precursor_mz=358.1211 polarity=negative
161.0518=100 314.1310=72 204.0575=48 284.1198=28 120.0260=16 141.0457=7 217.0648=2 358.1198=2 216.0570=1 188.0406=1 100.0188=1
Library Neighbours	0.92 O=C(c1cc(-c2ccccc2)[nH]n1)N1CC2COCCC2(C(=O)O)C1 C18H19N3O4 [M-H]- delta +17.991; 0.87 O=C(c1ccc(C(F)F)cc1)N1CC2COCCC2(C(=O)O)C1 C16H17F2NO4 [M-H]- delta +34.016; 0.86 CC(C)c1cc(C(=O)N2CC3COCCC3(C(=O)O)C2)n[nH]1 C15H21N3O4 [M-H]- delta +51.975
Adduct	[M-H]-
Neutral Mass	359.1281
Candidate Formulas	C10H20ClF2N7O3 (-0.1 ppm), C12H26ClN3O5S (+0.6 ppm), C18H18FN3O4 (+0.7 ppm), C15H18N7O2P (+6.7 ppm), C16H17F4N3O2 (+7.5 ppm); 82 CHNOPSFCl formulas within 10 ppm
Formula	C18H18FN3O4
Smiles	O=C(c1cc(-c2ccc(F)cc2)[nH]n1)N1CC2COCCC2(C(=O)O)C1
Instrument	Bruker timsTOF Pro 2
Collision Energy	40 eV
Ccs	186.0
